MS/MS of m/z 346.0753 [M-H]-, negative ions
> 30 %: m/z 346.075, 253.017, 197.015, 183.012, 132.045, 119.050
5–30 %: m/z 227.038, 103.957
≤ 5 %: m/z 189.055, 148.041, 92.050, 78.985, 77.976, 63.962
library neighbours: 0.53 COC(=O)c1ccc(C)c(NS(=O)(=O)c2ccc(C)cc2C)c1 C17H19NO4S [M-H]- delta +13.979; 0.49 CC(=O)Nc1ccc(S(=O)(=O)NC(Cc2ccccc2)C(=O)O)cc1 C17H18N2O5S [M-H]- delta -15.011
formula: C17H17NO5S
precursor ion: C17H16NO5S-
smiles: O=C(CS(=O)(=O)Cc1cccc2c1OCCO2)Nc1ccccc1
name: 2-[(2,3-dihydro-1,4-benzodioxin-5-yl)methanesulfonyl]-N-phenylacetamide
instrument: Bruker timsTOF Pro 2
collision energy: 20/40/60 eV combined
ccs: 195.6
